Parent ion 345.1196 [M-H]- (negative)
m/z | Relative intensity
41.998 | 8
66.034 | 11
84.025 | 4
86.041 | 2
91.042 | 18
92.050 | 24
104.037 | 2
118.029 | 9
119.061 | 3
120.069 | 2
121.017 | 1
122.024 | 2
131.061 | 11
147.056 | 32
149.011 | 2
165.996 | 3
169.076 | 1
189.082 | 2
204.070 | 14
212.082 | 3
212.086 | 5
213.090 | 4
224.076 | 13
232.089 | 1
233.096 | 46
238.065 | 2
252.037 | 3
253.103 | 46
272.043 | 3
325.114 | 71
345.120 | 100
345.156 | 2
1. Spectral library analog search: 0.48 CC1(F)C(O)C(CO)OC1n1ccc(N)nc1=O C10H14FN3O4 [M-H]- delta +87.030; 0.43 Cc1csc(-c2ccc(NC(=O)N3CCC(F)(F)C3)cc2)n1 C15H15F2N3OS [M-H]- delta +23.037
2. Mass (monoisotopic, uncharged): 346.1275
3. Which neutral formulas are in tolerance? C17H19FN4OS (+1.5 ppm), C14H20F2N4O2S (-1.8 ppm), C16H18N4O5 (-2.4 ppm), C9H24ClN6O4P (-4.7 ppm); 34 CHNOPSFCl formulas within 5 ppm
4. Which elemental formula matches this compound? C14H20F2N4O2S
5. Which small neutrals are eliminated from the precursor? FH (hydrogen fluoride) to 325.114
6. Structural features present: urea, benzene ring, pyrrolidine
7. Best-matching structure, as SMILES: CN=S(=O)(c1ccc(NC(=O)N2CCC(F)(F)C2)cc1)N(C)C
8. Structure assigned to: 3,3-difluoro-N-[4-(trimethyl-S-aminosulfonimidoyl)phenyl]pyrrolidine-1-carboxamide
9. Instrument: Orbitrap ID-X
10. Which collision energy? NCE 20/30/60 merged
